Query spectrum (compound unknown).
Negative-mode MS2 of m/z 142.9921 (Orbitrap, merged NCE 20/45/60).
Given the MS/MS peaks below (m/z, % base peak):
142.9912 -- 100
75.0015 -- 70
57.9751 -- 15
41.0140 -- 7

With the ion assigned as [M-H]-, the free molecule has mass 142.9921 + 1.0073 = 143.9994.
At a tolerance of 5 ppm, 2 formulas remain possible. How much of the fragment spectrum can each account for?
C4H4N2O2S +0.2 ppm, 100%
C3H6ClFO3 +3.0 ppm, 0%
Discriminating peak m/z 57.9751: C4H4N2O2S explains as CNS-; C3H6ClFO3 has no candidate.
Result: C4H4N2O2S explains the most MS/MS signal at +0.2 ppm, RDBE 4.
Main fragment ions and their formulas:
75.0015 CH3N2S-, loss of C3O2
57.9751 CNS-, loss of C3H3NO2
41.0140 CHN2-, loss of C3H2O2S
Fragment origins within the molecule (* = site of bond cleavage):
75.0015 *N=C(S)N*
Structural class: Diazines
The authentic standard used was 2-THIOBARBITURIC ACID, C4H4N2O2S, SMILES C1(=O)CC(=O)NC(S)=N1.
